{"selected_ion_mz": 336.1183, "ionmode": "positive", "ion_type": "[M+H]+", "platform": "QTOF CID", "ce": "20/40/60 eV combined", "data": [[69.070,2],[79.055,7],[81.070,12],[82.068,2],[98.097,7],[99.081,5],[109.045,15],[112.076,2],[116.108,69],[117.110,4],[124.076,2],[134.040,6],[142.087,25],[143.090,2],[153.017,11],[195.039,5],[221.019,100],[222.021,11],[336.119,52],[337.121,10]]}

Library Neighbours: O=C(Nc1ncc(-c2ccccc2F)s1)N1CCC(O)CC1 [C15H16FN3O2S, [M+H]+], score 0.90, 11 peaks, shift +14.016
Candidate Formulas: C17H22NO2PS (+0.4 ppm), C16H18FN3O2S (+1.9 ppm), C8H23ClN5O5P (-4.5 ppm), C12H24ClF2NO3S (-6.9 ppm); 69 CHNOPSFCl formulas within 10 ppm
Formula: C16H18FN3O2S
Fragments: 221.019 C10H6FN2OS+, 142.087 C7H12NO2+, 116.108 C6H14NO+, 109.045 C7H6F+, 99.081 C6H11O+, 98.097 C6H12N+, 81.070 C6H9+, 79.055 C6H7+
Smiles: O=C(Nc1ncc(-c2ccccc2F)s1)N1CCC(CO)CC1
